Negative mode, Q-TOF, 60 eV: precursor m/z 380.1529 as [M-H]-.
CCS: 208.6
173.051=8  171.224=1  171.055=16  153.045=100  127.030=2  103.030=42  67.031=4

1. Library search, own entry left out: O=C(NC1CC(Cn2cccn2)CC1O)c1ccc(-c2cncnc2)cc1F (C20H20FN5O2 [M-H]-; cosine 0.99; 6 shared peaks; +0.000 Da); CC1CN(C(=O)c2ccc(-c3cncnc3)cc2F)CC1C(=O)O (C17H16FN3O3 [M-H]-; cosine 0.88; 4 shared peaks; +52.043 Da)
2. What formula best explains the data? C20H20FN5O2
3. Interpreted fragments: 173.051 C10H6FN2-; 171.055 C10H7N2O-; 153.045 C10H5N2-
4. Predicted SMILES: O=C(NC1CC(Cn2ccnc2)CC1O)c1ccc(-c2cncnc2)cc1F
